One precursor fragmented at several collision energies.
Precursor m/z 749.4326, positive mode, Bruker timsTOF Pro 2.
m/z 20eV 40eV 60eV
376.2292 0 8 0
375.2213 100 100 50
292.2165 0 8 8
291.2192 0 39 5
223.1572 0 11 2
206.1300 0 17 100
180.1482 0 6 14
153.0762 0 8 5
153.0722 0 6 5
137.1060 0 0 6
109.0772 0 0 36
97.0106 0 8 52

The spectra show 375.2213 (C20H31N4OS+) as the strongest signal at low energy, with 206.1300 (C11H16N3O+) taking its place at high energy.
Adduct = [2M+H]+
Formula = C20H30N4OS
Smiles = CC(C)CC(NC(=O)N1Cc2cnn(C)c2CC(C)(C)C1)c1cccs1
Name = 1,7,7-trimethyl-N-[3-methyl-1-(thiophen-2-yl)butyl]-1H,4H,5H,6H,7H,8H-pyrazolo[4,3-c]azepine-5-carboxamide
